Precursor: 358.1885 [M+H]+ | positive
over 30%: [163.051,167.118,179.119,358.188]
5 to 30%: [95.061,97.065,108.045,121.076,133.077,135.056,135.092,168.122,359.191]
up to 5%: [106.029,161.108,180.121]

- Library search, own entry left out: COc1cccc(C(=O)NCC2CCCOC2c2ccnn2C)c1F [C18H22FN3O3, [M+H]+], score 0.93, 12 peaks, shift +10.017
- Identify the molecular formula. C18H23N5O3
- Parent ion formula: C18H24N5O3+
- Anyone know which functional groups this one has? amide; pyridine; pyrazole
- Elucidated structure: CNC(=O)c1ccc(C(=O)NCC2CCCOC2c2ccnn2C)cn1
- Best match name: N2-methyl-N5-{[(2R,3S)-2-(1-methyl-1H-pyrazol-5-yl)oxan-3-yl]methyl}pyridine-2,5-dicarboxamide
- Instrument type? Bruker timsTOF Pro 2
- CE: 20/40/60 eV combined
- Collision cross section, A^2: 181.4
